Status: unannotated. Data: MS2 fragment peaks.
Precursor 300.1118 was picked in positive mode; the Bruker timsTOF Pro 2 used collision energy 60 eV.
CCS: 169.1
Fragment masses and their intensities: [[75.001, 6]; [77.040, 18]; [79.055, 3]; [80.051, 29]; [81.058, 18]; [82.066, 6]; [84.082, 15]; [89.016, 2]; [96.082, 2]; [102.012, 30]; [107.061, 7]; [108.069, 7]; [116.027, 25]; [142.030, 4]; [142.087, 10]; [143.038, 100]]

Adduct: [M+H]+
Neutral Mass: 299.1037
Precursor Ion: C13H19ClN3O3+
Fragments: 143.038 C6H8ClN2+, 84.082 C5H10N+, 81.058 C5H7N+, 80.051 C5H6N+, 77.040 C6H5+
Formula: C13H18ClN3O3
Rdbe: 6
Smiles: Cc1nn(CC(=O)N2CCC(C)(C(=O)O)C2)c(C)c1Cl
